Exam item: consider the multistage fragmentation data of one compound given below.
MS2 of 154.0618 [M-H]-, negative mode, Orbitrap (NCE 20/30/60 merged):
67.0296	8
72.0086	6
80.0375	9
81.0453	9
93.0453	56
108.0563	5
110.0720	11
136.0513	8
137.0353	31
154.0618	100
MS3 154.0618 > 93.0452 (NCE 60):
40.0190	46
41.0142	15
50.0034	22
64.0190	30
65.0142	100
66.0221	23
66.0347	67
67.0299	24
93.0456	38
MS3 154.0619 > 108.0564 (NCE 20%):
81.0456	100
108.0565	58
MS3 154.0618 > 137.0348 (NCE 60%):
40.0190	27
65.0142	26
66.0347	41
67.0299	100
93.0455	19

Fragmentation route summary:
C6H8N3O2- -(CH3NO2)-> C5H5N2-
C6H8N3O2- -(CH2O2)-> C5H6N3-
C6H8N3O2- -(H3N)-> C6H5N2O2-
1. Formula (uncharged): C6H9N3O2
2. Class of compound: Carboxylic acids and derivatives / Amino acids, peptides, and analogues
3. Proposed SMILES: NC(Cc1cnc[nH]1)C(=O)O
4. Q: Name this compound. L-histidine
5. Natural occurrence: Caenorhabditis elegans, Phaseolus vulgaris and 14 more
